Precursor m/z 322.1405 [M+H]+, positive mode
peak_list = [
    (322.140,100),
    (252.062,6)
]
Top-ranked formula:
C16H23N3S2
Precursor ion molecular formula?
C16H24N3S2+
Fragment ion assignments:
252.062 C11H14N3S2+
Q: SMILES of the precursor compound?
CC(C)CCSc1nc(N)c2c3c(sc2n1)CC(C)CC3
MS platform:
Orbitrap ID-X
Collision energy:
NCE 20
